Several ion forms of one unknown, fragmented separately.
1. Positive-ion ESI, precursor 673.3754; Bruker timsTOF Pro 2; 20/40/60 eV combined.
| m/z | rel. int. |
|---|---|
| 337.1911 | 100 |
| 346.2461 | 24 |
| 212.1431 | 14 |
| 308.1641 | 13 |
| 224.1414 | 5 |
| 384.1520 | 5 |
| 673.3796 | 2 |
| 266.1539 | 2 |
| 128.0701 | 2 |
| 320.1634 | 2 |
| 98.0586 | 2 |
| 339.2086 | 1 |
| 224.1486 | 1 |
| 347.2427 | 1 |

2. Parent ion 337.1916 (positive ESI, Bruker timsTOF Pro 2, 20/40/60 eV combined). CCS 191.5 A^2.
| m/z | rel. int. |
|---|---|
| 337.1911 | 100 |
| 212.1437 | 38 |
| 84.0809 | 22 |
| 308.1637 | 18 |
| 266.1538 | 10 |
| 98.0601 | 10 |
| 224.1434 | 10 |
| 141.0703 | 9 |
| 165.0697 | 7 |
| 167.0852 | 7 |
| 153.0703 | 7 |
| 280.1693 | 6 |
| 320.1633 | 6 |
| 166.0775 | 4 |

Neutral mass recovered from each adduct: 336.1841 from 673.3754 as [2M+H]+; 336.1843 from 337.1916 as [M+H]+.
- Formula: C21H24N2O2
- Fragment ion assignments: from the [2M+H]+ precursor, 337.1911 C21H25N2O2+, 308.1641 C20H22NO2+, 212.1431 C15H18N+
- Annotation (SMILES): O=C1CCC(C(=O)N2CCC(c3cccc4ccccc34)CC2)CN1
- Give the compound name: 5-[4-(naphthalen-1-yl)piperidine-1-carbonyl]piperidin-2-one
